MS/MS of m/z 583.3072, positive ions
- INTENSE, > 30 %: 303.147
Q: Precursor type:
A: [2M+Na]+
Q: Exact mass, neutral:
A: 280.1587
Q: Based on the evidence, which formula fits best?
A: C15H21FN2O2
Q: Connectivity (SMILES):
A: CC(N)C(=O)N1CCC(OCc2ccccc2F)CC1
Q: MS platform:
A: Bruker timsTOF Pro 2
Q: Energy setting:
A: 40 eV
Q: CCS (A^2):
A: 257.2
